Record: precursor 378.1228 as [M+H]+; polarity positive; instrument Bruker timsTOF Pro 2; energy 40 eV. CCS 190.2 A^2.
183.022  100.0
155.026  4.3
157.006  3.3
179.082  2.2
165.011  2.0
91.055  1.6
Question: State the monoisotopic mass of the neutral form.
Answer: 377.1142
Question: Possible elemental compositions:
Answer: C14H21F2N5OS2 (-0.1 ppm), C18H20ClN3O4 (+3.4 ppm), C17H17F2N5OS (+8.8 ppm), C13H22F3NO6S (+9.4 ppm); 118 CHNOPSFCl formulas within 10 ppm
Question: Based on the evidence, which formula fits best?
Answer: C18H20ClN3O4
Question: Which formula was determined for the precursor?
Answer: C18H21ClN3O4+
Question: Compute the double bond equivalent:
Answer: 10
Question: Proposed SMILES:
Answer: n1coc(C2CCNCC2)c1C(=O)NCc1cc(Cl)c2c(c1)OCCO2
